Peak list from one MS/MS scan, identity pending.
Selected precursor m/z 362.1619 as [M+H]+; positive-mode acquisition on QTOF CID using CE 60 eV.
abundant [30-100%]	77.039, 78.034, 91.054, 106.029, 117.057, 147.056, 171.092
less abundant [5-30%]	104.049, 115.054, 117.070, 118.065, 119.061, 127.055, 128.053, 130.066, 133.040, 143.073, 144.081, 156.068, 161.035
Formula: C20H19N5O2
Smiles: Cc1cc(C(=O)NCCc2ccn(-c3ccccc3)n2)c2c(C)noc2n1
